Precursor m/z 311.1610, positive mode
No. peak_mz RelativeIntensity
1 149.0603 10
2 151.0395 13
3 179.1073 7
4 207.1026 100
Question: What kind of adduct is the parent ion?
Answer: [M+H]+
Question: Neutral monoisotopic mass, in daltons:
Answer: 310.1529
Question: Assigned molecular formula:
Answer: C15H22N2O5
Question: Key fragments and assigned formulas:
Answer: 207.1026 C12H15O3+, 151.0395 C8H7O3+, 149.0603 C9H9O2+
Question: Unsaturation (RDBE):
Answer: 6
Question: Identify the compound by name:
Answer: 2-hydroxy-3-{[4-methoxy-2-(2-methylpropoxy)phenyl]formamido}propanamide
Question: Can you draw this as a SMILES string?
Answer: COc1ccc(C(=O)NCC(O)C(N)=O)c(OCC(C)C)c1
Question: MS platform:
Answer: Bruker timsTOF Pro 2
Question: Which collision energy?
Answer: 20 eV
Question: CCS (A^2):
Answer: 174.3
